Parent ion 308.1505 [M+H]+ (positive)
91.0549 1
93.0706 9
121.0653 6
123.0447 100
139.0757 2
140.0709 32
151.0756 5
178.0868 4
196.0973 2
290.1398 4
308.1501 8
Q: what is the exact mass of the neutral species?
307.1420
Formulas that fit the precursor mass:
C11H22ClF4N3 (-2.0 ppm), C16H21NO5 (+4.1 ppm), C11H19F2N5O3 (-7.7 ppm); 25 CHNOPSFCl formulas within 10 ppm
Composition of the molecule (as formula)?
C16H21NO5
Major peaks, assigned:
140.0709 C7H10NO2+, 123.0447 C7H7O2+, 93.0706 C7H9+
Q: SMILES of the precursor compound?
Cc1coc(C)c1C(=O)NC1CCOC2(C1)CC(C(=O)O)C2
Instrument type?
Bruker timsTOF Pro 2
Collision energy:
20 eV
